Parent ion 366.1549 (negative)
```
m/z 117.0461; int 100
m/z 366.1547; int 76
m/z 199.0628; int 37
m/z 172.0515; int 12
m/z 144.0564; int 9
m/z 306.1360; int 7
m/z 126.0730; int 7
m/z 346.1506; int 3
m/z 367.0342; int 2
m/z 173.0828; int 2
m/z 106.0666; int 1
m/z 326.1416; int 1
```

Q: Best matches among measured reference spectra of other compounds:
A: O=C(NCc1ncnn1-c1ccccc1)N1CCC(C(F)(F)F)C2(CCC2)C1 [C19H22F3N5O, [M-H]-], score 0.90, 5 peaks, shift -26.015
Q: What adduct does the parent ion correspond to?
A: [M-H]-
Q: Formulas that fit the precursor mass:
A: C9H22ClF4N9 (-0.3 ppm), C17H20F3N5O (+0.5 ppm), C16H31Cl2N3S (+1.6 ppm), C15H26FNO8 (-5.6 ppm), C10H25F3N5O4P (+6.9 ppm); 57 CHNOPSFCl formulas within 10 ppm
Q: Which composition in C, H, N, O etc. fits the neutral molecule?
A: C17H20F3N5O
Q: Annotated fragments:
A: 306.1360 C17H16N5O-, 199.0628 C10H7N4O-, 144.0564 C8H6N3-
Q: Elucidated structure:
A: CC1(C)C(C(F)(F)F)CCN1C(=O)NCc1ncnn1-c1ccccc1
Q: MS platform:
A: Bruker timsTOF Pro 2
Q: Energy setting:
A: 20/40/60 eV combined
Q: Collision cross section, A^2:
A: 179.3
